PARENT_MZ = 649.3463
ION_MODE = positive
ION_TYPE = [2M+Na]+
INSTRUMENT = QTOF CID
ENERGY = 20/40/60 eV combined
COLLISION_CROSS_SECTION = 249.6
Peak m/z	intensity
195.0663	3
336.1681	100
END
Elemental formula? C18H23N3O2. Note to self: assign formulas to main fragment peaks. 336.1681 C18H23N3NaO2+.
